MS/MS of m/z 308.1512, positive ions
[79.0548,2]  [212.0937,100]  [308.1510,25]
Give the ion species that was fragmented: [M+H]+. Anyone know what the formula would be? C17H17N5O. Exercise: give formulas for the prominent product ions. 212.0937 C11H10N5+. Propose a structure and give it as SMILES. OCC1C=CC(Nc2cc(-c3ccccc3)nc3ncnn23)C1. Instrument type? Bruker timsTOF Pro 2. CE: 20 eV. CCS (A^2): 176.0.
